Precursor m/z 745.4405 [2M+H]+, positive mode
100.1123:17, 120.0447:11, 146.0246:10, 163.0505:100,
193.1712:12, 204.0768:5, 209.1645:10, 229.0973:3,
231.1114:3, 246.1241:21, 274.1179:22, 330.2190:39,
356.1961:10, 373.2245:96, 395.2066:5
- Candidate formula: C20H28N4O3
- Determine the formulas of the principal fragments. 373.2245 C20H29N4O3+; 330.2190 C19H28N3O2+; 163.0505 C8H7N2O2+
- In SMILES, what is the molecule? O=C(C1CCN(C(=O)c2cccc(NC(N)=O)c2)CC1)N1CCCC(C)C1
- Which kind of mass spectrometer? Bruker timsTOF Pro 2
- Energy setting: 60 eV
- CCS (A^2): 272.7
